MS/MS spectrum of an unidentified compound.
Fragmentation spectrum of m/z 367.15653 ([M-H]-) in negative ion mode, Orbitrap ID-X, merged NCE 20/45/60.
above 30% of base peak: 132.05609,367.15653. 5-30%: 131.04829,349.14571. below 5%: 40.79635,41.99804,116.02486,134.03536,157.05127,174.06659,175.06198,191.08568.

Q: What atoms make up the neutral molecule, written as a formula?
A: C23H20N4O
Q: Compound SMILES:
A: Cc1nc2nccc(C(=O)N3CCc4ccccc4C3c3ccccc3)c2[nH]1
